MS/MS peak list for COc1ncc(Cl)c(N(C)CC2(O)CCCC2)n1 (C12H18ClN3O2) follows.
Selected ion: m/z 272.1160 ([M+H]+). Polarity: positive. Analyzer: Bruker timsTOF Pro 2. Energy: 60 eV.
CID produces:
|M/Z|Abund|assignment|
|---|---|---|
|73.980|24||
|74.988|10||
|75.996|13||
|79.055|25|C6H7+|
|81.045|11|C4H5N2+|
|81.071|17|C6H9+|
|87.996|14||
|90.011|54||
|101.999|79|C3H3ClN2+|
|115.006|22|C4H4ClN2+|
|117.022|78|C4H6ClN2+|
|124.051|15|C5H6N3O+|
|126.993|24||
|142.017|98|C5H5ClN3+|
|143.001|100|C5H4ClN2O+|
|174.044|38|C6H9ClN3O+|
